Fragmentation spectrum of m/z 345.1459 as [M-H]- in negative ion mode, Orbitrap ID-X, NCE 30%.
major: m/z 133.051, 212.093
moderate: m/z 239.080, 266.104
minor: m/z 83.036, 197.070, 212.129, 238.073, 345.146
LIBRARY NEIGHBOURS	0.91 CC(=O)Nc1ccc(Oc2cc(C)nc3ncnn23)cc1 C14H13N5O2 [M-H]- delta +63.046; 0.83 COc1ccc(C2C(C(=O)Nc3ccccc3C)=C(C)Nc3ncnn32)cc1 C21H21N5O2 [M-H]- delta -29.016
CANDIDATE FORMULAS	C24H20F2 (-0.4 ppm), C15H26ClF3O3 (+2.7 ppm), C21H27ClS (+2.8 ppm), C19H18N6O (-3.0 ppm), C14H29F2O3PS (-3.3 ppm); 34 CHNOPSFCl formulas within 5 ppm
FORMULA	C19H18N6O
FRAGMENTS	266.104 C14H12N5O-, 239.080 C12H9N5O-, 238.073 C12H8N5O-, 212.093 C11H10N5-, 133.051 C6H5N4-
SMILES	c1ccncc1C1C(C(=O)Nc2ccccc2C)=C(C)Nc2ncnn21
NAME	5-methyl-N-(2-methylphenyl)-7-(pyridin-3-yl)-4,7-dihydro[1,2,4]triazolo[1,5-a]pyrimidine-6-carboxamide
